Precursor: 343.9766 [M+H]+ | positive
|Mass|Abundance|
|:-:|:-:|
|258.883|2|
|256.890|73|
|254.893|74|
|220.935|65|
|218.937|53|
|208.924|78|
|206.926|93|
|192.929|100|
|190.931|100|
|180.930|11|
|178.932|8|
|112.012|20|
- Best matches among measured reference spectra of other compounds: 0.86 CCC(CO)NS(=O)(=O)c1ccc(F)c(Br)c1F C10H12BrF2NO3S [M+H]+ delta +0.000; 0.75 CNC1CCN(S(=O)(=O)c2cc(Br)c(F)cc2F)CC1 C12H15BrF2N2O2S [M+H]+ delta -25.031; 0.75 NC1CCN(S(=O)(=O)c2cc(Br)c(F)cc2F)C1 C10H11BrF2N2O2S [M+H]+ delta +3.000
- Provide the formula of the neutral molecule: C10H12BrF2NO3S
- Interpreted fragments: 254.893 C6H2BrF2O2S+; 190.931 C6H2BrF2+; 112.012 C6H2F2+
- Connectivity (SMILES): CC(CO)N(C)S(=O)(=O)c1ccc(F)c(Br)c1F
- MS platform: Bruker timsTOF Pro 2
- Energy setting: 40 eV
- CCS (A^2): 155.9
